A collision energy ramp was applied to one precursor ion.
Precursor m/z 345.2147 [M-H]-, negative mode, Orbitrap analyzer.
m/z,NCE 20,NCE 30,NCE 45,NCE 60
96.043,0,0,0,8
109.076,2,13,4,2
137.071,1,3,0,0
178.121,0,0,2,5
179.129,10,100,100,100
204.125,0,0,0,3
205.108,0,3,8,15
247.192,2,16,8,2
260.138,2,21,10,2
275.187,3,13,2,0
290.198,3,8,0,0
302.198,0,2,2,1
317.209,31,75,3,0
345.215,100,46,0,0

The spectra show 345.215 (C16H25N8O-) as the strongest signal at low energy, with 179.129 (C9H15N4-) taking its place at high energy.
Question: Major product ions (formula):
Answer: 275.187 C15H23N4O-, 247.192 C14H23N4-, 205.108 C10H13N4O-, 179.129 C9H15N4-
Question: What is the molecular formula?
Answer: C16H26N8O
Question: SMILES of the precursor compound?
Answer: n1cn(C(C(=O)Nc2n[nH]c(CCC3CCCC3)n2)C(C)CC)nn1
